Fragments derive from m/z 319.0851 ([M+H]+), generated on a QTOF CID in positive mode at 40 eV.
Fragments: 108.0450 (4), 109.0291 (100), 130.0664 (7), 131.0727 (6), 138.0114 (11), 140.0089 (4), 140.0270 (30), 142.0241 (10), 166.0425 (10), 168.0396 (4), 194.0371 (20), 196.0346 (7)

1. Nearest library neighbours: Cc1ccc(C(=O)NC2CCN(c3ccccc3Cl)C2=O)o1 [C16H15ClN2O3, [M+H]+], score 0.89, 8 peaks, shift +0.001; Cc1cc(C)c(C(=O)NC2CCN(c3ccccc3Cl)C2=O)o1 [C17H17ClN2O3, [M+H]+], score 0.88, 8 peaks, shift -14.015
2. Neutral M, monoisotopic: 318.0771
3. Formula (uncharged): C16H15ClN2O3
4. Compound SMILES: Cc1ccoc1C(=O)NC1CCN(c2ccccc2Cl)C1=O
